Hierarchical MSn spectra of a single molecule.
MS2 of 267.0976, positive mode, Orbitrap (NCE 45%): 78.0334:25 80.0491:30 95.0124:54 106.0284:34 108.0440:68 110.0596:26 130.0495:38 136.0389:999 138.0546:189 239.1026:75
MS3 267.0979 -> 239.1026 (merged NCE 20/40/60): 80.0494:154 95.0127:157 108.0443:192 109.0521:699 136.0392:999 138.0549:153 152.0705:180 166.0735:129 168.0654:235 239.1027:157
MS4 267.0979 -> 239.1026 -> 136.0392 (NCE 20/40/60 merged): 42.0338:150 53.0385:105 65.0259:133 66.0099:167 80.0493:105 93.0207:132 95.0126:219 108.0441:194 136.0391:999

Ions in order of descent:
C12H15N2O5+ -(CO)-> C11H15N2O4+ -(C4H9NO2)-> C7H6NO2+
Ionization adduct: [M+H]+
Q: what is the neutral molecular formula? C12H14N2O5
Give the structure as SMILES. COc1ccc(C(=O)N2CCOC(C(=O)O)C2)cn1
